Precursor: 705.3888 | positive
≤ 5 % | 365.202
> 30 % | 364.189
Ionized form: [2M+Na]+. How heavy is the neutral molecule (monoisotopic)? 341.1991. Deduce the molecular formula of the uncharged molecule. C21H27NO3. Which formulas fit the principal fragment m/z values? 364.189 C21H27NNaO3+. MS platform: Bruker timsTOF Pro 2. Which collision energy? 40 eV. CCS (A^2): 262.5.
